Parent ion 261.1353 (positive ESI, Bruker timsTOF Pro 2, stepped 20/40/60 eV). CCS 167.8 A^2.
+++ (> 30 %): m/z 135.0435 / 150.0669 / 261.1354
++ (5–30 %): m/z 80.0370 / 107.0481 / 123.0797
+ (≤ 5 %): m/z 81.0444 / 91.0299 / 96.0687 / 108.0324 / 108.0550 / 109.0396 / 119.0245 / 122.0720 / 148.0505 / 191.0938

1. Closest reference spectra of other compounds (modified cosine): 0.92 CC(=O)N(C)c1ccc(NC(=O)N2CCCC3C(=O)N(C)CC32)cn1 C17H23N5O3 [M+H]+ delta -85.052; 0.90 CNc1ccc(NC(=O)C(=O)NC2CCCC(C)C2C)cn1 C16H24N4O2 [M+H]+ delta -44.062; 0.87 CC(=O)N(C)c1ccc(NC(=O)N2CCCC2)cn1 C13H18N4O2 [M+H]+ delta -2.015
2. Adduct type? [M+H]+
3. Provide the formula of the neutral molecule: C13H16N4O2
4. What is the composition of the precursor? C13H17N4O2+
5. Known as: N-[6-(methylamino)pyridin-3-yl]-5-propyl-1,2-oxazole-3-carboxamide
6. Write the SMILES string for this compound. CCCc1cc(C(=O)Nc2ccc(NC)nc2)no1
